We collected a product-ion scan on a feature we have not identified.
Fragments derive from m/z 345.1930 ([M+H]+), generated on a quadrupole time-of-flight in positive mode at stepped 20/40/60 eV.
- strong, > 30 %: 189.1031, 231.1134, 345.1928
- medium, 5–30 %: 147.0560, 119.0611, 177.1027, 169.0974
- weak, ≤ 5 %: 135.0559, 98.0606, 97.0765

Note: [M+H]+ assumed; M = 345.1930 - 1.0073 = 344.1857 Da.
Candidate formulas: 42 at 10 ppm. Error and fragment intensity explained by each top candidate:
C11H24N10OS +0.6 ppm, 100%
C18H24N4O3 +2.6 ppm, 100%
C12H25N8O2P +5.6 ppm, 100%
Candidate C18H24N4O3 preferred (+2.6 ppm, RDBE 9); candidates such as C11H24N10OS achieve the same coverage only with more heteroatom kinds.
Key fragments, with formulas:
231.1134 C13H15N2O2+, loss of C5H10N2O
189.1031 C11H13N2O+, loss of C7H12N2O2
177.1027 C10H13N2O+, loss of C8H12N2O2
147.0560 C8H7N2O+, loss of C10H18N2O2
119.0611 C7H7N2+, loss of C11H18N2O3
Fragment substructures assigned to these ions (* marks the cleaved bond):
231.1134 *C(=O)CCn1c(=O)n(CCC)c2ccccc21
189.1031 *Cn1c(=O)n(CCC)c2ccccc21
177.1027 *n1c(=O)n(CCC)c2ccccc21
Identified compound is 1-[3-oxo-3-(5-oxo-1,4-diazepan-1-yl)propyl]-3-propyl-2,3-dihydro-1H-1,3-benzodiazol-2-one; C18H24N4O3; CCCn1c(=O)n(CCC(=O)N2CCNC(=O)CC2)c2ccccc21
